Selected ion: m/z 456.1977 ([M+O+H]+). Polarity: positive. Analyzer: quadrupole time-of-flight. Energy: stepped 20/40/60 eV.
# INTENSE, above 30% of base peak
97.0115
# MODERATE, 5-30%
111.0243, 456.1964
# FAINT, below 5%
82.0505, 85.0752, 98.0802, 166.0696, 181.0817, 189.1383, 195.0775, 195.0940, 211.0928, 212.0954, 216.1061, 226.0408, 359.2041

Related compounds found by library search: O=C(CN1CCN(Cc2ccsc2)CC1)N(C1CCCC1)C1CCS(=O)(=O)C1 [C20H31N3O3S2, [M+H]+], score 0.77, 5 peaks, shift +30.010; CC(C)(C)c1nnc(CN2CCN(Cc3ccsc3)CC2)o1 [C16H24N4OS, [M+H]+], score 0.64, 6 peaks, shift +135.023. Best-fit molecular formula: C21H33N3O3S2. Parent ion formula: C21H34N3O4S2+. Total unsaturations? 7. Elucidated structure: C1CC(N(C(=O)CN2CCN(Cc3ccsc3)CC2)C2CCCCC2)CS1(=O)=O.
